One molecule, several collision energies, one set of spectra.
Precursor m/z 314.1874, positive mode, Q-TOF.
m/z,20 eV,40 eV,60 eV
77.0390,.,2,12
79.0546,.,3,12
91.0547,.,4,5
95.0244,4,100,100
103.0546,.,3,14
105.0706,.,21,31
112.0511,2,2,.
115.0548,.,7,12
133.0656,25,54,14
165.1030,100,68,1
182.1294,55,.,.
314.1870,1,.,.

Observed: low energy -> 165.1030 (C9H13N2O+) base peak; high energy -> 95.0244 (C4H3N2O+) base peak.
Adduct	[M+H]+
Fragments	182.1294 C9H16N3O+, 165.1030 C9H13N2O+, 133.0656 C9H9O+, 115.0548 C9H7+, 105.0706 C8H9+, 103.0546 C8H7+, 95.0244 C4H3N2O+, 79.0546 C6H7+
Formula	C18H23N3O2
Smiles	C1(O)Cc2ccccc2C1NC(=O)c1ccn(C(CC)CC)n1
